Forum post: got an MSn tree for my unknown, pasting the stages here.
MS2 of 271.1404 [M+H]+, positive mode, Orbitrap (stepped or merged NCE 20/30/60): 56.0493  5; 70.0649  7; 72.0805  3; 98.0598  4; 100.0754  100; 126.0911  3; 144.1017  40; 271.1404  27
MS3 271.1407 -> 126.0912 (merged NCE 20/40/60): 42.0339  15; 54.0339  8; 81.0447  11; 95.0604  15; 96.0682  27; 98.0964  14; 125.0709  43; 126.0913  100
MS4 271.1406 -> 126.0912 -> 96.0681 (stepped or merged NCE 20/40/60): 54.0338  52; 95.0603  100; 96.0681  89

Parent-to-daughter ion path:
C11H19N4O4+ -(C4H7N3O3)-> C7H12NO+
FORMULA	C11H18N4O4
SMILES	Cc1ncc([N+](=O)[O-])n1CC(O)CN1CCOCC1
NAME	Morinidazole (R enantiomer)
